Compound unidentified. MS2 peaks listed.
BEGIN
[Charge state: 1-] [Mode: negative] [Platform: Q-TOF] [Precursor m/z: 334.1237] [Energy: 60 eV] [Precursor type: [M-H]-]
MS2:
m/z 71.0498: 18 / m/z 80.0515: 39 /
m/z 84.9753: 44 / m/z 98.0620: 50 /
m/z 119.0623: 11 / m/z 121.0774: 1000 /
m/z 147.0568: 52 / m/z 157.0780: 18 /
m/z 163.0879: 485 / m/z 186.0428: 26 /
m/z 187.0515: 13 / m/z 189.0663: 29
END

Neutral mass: 335.1304
Precursor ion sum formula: C16H20N3O3S-
What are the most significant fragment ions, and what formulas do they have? 163.0879 C9H11N2O-, 147.0568 C8H7N2O-, 121.0774 C7H9N2-, 98.0620 C5H8NO-, 84.9753 C3HOS-, 80.0515 C5H6N-
Looking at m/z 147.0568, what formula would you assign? C8H7N2O-
Neutral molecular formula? C16H21N3O3S
How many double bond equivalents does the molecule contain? 8
Detected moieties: amide, thioether, benzene ring
Molecular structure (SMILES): CCC(=O)N1CSCC1C(=O)Nc1cc(NC(C)=O)ccc1C
